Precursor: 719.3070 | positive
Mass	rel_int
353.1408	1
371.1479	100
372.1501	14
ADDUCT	[2M+Na]+
FORMULA	C20H20N4O2
INSTRUMENT	Bruker timsTOF Pro 2
COLLISION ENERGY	40 eV
CCS	270.9
